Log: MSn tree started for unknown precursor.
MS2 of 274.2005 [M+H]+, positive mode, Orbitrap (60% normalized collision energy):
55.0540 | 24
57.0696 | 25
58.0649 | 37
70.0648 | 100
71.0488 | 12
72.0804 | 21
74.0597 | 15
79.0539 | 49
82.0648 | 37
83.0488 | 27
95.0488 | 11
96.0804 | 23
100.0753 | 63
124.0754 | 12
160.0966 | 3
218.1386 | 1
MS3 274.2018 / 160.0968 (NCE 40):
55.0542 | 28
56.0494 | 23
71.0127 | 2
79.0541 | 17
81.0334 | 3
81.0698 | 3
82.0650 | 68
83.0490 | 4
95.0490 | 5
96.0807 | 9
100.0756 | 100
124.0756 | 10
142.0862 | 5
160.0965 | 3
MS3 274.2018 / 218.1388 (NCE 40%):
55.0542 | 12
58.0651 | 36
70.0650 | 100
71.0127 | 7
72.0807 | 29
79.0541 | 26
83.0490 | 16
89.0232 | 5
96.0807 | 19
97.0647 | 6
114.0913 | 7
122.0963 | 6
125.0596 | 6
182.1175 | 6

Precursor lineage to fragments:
C14H28NO4+, minus C7H14O gives C7H14NO3+
C14H28NO4+, minus C4H8 gives C10H20NO4+
Molecular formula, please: C14H27NO4. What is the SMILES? CC(C)(C)OC(=O)CC1CC(CCN)OC(C)(C)O1.
